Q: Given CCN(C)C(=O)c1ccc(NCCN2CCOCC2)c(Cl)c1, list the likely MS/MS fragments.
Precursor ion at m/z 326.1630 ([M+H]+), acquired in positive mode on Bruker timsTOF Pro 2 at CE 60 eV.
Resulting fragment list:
ion 114.0920: 100 <C6H12NO+>
ion 70.0660: 32 <C4H8N+>
ion 117.0581: 21 <C8H7N+>
ion 84.0817: 21 <C5H10N+>
ion 153.0346: 20
ion 180.0221: 13 <C9H7ClNO+>
ion 152.0270: 11 <C8H7ClN+>
ion 86.0973: 7 <C5H12N+>
ion 116.0503: 6 <C8H6N+>
ion 125.0162: 6 <C7H6Cl+>
ion 119.0720: 4 <C8H9N+>
ion 144.0458: 4 <C9H6NO+>
ion 154.0064: 3 <C7H5ClNO+>
ion 88.0775: 3 <C4H10NO+>
ion 153.0107: 3 <C8H6ClO+>
ion 151.0191: 3
ion 90.0473: 2
ion 146.0606: 2 <C9H8NO+>
ion 68.0513: 2 <C4H6N+>
CCS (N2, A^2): 177.1
